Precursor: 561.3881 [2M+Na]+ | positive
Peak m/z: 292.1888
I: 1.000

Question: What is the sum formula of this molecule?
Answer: C15H27NO3
Question: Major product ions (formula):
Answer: 292.1888 C15H27NNaO3+
Question: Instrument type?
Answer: Bruker timsTOF Pro 2
Question: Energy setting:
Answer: 20 eV
Question: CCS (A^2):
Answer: 250.9
